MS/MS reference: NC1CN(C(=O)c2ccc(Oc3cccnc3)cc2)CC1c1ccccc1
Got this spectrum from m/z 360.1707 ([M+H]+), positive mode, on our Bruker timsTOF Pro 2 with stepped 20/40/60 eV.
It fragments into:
78.0337:24 115.0546:132 116.0524:36 141.0578:134 142.0654:151 146.0970:26 170.0603:69 198.0558:999 360.1711:227
